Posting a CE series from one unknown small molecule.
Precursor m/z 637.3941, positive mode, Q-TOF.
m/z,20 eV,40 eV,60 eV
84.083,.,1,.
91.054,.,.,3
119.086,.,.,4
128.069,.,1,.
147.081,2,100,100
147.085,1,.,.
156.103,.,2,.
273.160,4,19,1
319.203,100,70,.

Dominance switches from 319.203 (C18H27N2O3+) to 147.081 (C10H11O+) across the collision energy range.
Which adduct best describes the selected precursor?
[2M+H]+
Which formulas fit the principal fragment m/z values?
319.203 C18H27N2O3+, 273.160 C16H21N2O2+, 147.081 C10H11O+
Provide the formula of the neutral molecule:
C18H26N2O3
Putative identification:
ethyl 4-[4-(propan-2-yl)benzamido]piperidine-1-carboxylate
Connectivity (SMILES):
CCOC(=O)N1CCC(NC(=O)c2ccc(C(C)C)cc2)CC1
